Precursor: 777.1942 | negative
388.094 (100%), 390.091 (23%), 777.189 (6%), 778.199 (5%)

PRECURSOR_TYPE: [2M-H]-. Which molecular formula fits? C18H19ClF3NO3. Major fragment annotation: 388.094 C18H18ClF3NO3-. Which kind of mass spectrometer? Bruker timsTOF Pro 2. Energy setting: 20 eV. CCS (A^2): 252.8.
